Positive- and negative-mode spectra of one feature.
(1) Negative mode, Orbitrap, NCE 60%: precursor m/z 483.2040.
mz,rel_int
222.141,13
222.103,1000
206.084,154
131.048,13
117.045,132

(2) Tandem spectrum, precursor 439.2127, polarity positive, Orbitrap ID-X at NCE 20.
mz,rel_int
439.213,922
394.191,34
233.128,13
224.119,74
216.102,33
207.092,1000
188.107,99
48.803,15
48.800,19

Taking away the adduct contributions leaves 438.2058 from 483.2040 as [M+HCOO]-; 438.2054 from 439.2127 as [M+H]+.
1. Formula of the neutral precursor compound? C27H26N4O2
2. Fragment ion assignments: from the [M+H]+ precursor, 224.119 C14H14N3+, 216.102 C13H14NO2+, 207.092 C14H11N2+, 188.107 C12H14NO+
3. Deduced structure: COCCn1cc(CC(=O)NC(c2ccccc2)c2nc3ccccc3[nH]2)c2ccccc21
